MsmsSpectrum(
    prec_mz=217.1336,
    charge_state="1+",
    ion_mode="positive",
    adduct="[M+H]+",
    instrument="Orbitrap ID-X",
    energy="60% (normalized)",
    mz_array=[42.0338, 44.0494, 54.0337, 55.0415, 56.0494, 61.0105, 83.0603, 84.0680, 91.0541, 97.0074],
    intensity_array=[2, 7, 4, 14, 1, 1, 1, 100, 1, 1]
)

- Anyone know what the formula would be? C13H16N2O
- Substructures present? benzene ring
- Which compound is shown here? cirazoline
- Annotation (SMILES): c1ccc(C2CC2)c(OCC2=NCCN2)c1
